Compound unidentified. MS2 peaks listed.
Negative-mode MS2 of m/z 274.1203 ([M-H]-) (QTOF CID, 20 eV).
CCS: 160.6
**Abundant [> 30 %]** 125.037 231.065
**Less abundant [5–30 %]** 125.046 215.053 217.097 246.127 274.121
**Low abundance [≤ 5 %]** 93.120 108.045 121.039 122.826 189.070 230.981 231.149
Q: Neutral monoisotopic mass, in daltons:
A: 275.1270
Q: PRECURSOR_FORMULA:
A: C14H16N3O3-
Q: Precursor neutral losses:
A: CO (carbon monoxide) to 246.127
Q: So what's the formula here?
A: C14H17N3O3
Q: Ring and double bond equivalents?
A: 8
Q: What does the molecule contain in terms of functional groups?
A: amide; imide; pyridine
Q: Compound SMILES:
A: CCCN(C(=O)c1ccncc1)C1CC(=O)N(C)C1=O
